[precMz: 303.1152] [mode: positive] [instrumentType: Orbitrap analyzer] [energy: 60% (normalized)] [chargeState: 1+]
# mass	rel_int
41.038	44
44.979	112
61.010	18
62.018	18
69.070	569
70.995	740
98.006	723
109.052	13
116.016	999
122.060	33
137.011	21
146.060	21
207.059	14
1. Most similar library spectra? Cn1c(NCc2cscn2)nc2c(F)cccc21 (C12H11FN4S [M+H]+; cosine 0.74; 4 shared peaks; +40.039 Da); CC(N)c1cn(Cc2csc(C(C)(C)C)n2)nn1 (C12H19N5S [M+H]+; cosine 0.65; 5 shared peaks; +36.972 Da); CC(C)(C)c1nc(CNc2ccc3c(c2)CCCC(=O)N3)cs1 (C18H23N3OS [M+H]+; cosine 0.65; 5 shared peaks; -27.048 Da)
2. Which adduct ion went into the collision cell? [M+H]+
3. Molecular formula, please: C16H18N2O2S
4. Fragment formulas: 116.016 C4H6NOS+, 98.006 C4H4NS+, 69.070 C5H9+
5. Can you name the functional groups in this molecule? amide, benzene ring, thiazole
6. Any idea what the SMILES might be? O=C(Nc1cccc(OCc2cscn2)c1)C1CCCC1
